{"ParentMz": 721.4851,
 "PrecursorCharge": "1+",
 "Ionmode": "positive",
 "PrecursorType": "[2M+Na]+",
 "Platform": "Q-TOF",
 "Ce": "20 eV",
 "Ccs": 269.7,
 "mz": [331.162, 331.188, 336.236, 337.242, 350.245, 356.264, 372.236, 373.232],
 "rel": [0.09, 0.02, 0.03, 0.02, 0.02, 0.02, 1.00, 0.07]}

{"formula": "C18H31N5O2", "groups": "amide; tertiary amine; pyrrolidine; pyrazole", "smiles": "C(Cn1ccc(NC(=O)C2CCCN2C(=O)CC(C)(C)C)n1)N(C)C"}
